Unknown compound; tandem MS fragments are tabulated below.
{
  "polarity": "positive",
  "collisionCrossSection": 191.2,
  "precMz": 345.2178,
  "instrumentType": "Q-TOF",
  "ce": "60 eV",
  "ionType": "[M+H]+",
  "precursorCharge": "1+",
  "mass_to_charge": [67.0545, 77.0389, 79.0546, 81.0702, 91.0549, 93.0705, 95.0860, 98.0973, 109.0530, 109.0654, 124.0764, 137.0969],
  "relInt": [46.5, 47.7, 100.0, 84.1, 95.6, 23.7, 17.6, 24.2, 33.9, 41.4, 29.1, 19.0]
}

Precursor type [M+H]+; M(neutral) = 345.2178 - 1.0073 = 344.2105 Da.
Mass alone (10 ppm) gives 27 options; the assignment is C20H28N2O3, error +1.5 ppm, RDBE 8.
Top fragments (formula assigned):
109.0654 C7H9O+, loss of C13H20N2O2
109.0530 C6H7NO+, loss of C14H22NO2
91.0549 C7H7+, loss of C13H22N2O3
81.0702 C6H9+, loss of C14H20N2O3
79.0546 C6H7+, loss of C14H22N2O3
77.0389 C6H5+, loss of C14H24N2O3; phenyl
67.0545 C5H7+, loss of C15H22N2O3
Putative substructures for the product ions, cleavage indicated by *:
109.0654 *c1ccccc1OC
109.0530 *Nc1ccccc1O*
79.0546 *c1ccccc1*
77.0389 *c1ccccc1*
Confirmed: COc1ccccc1NC(=O)CC(C)NC1C2CCOC2C12CCC2 (C20H28N2O3).
